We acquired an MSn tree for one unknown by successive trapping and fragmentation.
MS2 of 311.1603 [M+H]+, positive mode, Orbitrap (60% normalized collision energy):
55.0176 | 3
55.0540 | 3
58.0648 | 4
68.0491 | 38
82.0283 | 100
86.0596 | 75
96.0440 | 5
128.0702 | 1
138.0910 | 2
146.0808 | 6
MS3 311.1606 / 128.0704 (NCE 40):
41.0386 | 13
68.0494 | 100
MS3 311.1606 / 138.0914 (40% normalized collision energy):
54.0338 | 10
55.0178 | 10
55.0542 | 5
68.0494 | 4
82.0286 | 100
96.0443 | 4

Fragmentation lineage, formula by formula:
C15H23N2O5+, minus C9H13NO3 gives C6H10NO2+
C15H23N2O5+, minus C7H11NO4 gives C8H12NO+
- Empirical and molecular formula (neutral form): C15H22N2O5
- Output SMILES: COC(=O)C1CC(O)CN1C(=O)C(c1cc(C)no1)C(C)C
